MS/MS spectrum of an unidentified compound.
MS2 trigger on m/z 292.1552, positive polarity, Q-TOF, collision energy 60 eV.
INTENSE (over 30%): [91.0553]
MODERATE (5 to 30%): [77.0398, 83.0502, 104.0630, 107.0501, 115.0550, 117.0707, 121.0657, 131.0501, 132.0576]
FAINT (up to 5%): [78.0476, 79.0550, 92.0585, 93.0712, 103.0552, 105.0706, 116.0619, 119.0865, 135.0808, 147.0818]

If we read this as [M+H]+, the neutral should be 292.1552 - 1.0073 = 291.1479 Da.
Within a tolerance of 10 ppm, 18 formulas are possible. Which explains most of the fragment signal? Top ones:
C16H21NO4 +3.0 ppm, 96%
C14H18FN5O -5.5 ppm, 96%
C16H22ClN3 -7.9 ppm, 84%
Parsimony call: C16H21NO4 (+3.0 ppm, RDBE 7) beats C14H18FN5O, which covers the fragments equally but needs more heteroatom kinds.
Annotated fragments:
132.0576 C9H8O+, loss of C7H14NO3
131.0501 C9H7O+, loss of C7H15NO3
115.0550 C9H7+, loss of C7H15NO4
91.0553 C7H7+, loss of C9H15NO4; benzyl/tropylium
83.0502 C5H7O+, loss of C11H15NO3
Bond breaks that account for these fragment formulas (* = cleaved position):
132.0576 *C(*)Cc1ccccc1OC
131.0501 *C(*)Cc1ccccc1OC
91.0553 *Cc1ccccc1*
83.0502 *C(=O)C1CC1C
Identified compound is 2-[(2-methoxyphenyl)methyl]-3-[(2-methylcyclopropyl)formamido]propanoic acid; C16H21NO4; COc1ccccc1CC(CNC(=O)C1CC1C)C(=O)O
